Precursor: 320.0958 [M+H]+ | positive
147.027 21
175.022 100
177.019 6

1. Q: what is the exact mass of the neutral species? 319.0878
2. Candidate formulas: C16H17NO4S (+2.2 ppm), C8H13F4N5O4 (-5.8 ppm), C13H21NO4S2 (-8.4 ppm); 59 CHNOPSFCl formulas within 10 ppm
3. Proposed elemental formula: C16H17NO4S
4. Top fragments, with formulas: 175.022 C10H7OS+; 147.027 C9H7S+
5. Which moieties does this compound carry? carboxylic acid, amide, benzene ring, morpholine, thiophene
6. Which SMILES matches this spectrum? Cc1c(C(=O)N2CCOC(CC(=O)O)C2)sc2ccccc12
7. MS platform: Bruker timsTOF Pro 2
8. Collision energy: 40 eV
9. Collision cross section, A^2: 170.5
